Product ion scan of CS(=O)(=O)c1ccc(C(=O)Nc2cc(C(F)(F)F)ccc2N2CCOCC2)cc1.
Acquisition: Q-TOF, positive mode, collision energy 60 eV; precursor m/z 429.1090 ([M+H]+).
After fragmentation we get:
65.0390 3
92.0258 5
93.0336 22
104.0257 3
107.0492 2
120.0210 6
121.0289 100
155.0163 3
183.0120 31
185.0078 2
213.0642 3
274.0719 3
CCS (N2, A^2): 203.5
